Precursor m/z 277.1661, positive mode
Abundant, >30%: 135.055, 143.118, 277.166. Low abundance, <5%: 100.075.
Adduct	[M+H]+
Candidate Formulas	C14H20N4O2 (+0.7 ppm), C14H28OS2 (+2.4 ppm), C11H21FN4O3 (-3.4 ppm), C9H21ClN8 (+3.8 ppm)
Formula	C14H20N4O2
Smiles	CC(=O)N1CCCN(C(=O)Nc2ccncc2C)CC1
Instrument	Orbitrap ID-X
Collision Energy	NCE 20
